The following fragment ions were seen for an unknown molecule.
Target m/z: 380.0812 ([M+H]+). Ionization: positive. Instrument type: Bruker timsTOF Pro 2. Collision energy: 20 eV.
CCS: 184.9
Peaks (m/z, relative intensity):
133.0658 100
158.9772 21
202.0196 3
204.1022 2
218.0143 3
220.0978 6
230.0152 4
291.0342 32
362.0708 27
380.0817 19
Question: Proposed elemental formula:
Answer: C19H19Cl2NO3
Question: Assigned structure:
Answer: OCCN(Cc1ccc(Cl)c(Cl)c1)C(=O)C1OCCc2ccccc21
